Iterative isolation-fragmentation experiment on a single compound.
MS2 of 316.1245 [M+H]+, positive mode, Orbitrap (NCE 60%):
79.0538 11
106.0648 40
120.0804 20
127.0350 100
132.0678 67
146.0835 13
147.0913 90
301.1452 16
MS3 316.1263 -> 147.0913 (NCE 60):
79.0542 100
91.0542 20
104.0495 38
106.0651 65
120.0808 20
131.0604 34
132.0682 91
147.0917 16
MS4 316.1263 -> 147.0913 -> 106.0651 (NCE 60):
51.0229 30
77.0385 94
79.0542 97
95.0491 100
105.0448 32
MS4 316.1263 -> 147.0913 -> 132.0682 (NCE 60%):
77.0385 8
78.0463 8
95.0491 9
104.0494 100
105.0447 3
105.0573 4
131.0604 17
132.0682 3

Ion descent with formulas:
C17H16F2N3O+ -(C8H5F2NO)-> C9H11N2+ -(C2H3N)-> C7H8N+
C17H16F2N3O+ -(C8H5F2NO)-> C9H11N2+ -(CH3)-> C8H8N2+
1. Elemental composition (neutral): C17H15F2N3O
2. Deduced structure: Cn1cc(NC(=O)NCc2c(F)cccc2F)c2ccccc21
